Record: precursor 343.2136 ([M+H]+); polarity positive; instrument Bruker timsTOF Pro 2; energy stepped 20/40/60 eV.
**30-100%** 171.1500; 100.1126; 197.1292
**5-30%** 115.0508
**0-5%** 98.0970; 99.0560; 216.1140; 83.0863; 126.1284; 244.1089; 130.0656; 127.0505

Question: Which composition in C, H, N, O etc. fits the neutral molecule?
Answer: C19H26N4O2
Question: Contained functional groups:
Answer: amide; nitrile; urea; benzene ring; piperidine
Question: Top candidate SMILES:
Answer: CC(NC(=O)NCCc1cccc(C#N)c1)C(=O)N1CCCCC1C
